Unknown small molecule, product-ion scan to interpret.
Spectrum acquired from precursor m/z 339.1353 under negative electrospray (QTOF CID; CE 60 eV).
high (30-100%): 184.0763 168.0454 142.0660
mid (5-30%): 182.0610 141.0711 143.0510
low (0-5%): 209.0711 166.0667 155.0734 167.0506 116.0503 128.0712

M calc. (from [M-H]-): 339.1353 + 1.0073 = 340.1426 Da
With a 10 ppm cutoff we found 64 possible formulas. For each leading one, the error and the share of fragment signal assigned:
C19H20N2O4 +0.8 ppm, 100%
C13H21N6O3P +3.8 ppm, 100%
C12H17FN8O3 +5.3 ppm, 100%
Parsimony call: C19H20N2O4 (+0.8 ppm, RDBE 11) beats C13H21N6O3P, which covers the fragments equally but needs more heteroatom kinds.
The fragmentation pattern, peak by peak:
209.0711 C13H9N2O-, loss of C6H10O3
184.0763 C12H10NO-, loss of C7H9NO3
182.0610 C12H8NO-, loss of C7H11NO3
168.0454 C11H6NO-, loss of C8H13NO3
167.0506 C12H7O-, loss of C7H12N2O3
166.0667 C12H8N-, loss of C7H11NO4
142.0660 C10H8N-, loss of C9H11NO4
Substructures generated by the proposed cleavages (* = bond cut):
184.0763 *c1cc(-c2ccccc2)c(C)[nH]c1=O
182.0610 *c1cc(-c2ccccc2)c(C)[nH]c1=O
168.0454 *c1[nH]c(=O)c(*)cc1-c1ccccc1
Correct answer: Cc1[nH]c(=O)c(C(=O)N2CCCC(C(=O)O)C2)cc1-c1ccccc1 with formula C19H20N2O4
